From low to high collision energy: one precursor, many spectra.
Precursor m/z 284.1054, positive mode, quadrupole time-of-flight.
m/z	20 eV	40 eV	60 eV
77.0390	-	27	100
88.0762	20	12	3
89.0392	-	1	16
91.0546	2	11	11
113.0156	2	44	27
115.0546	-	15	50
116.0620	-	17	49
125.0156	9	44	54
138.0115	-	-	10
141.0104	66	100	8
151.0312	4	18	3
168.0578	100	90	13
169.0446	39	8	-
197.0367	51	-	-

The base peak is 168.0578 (C9H11ClN+) when the collision energy is low and 77.0390 (C6H5+) when it is high.
What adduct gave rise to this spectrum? [M+H]+
Provide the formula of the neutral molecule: C14H18ClNO3
Identity: 2-(4-chlorophenyl)-2-(2-methylpropanamido)butanoic acid
Inferred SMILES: CCC(NC(=O)C(C)C)(C(=O)O)c1ccc(Cl)cc1
